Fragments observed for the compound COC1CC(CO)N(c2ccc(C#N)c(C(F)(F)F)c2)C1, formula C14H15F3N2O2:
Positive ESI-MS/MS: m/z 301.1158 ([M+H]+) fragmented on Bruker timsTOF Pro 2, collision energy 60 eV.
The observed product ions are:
strong (>30%): 142.0530 [C9H6N2+] 170.0215 [C8H3F3N+] 191.0423
medium (5-30%): 115.0422 [C8H5N+] 141.0480 144.0250 151.0248 152.0310 [C8H4F2N+] 155.0610 164.0309 [C9H4F2N+] 165.0373 171.0311 199.0482 [C9H6F3N2+] 211.0572 236.0563 [C12H7F3N2+]
CCS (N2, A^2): 166.8
